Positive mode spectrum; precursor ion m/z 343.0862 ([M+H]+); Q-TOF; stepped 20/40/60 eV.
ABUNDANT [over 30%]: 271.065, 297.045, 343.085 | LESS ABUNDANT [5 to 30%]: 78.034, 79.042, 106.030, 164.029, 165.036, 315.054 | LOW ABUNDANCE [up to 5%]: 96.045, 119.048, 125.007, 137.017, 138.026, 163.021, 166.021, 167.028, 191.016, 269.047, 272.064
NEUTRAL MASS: 342.0787
FORMULA: C16H14N4O3S
FRAGMENTS: 315.054 C14H11N4O3S+, 297.045 C14H9N4O2S+, 271.065 C13H11N4OS+
NEUTRAL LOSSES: C2H4 (ethylene) to 315.054; C2H6O (ethanol) to 297.045
NAME: ethyl N-[6-(pyridine-4-amido)-1,3-benzothiazol-2-yl]carbamate
SMILES: CCOC(=O)Nc1nc2ccc(NC(=O)c3ccncc3)cc2s1
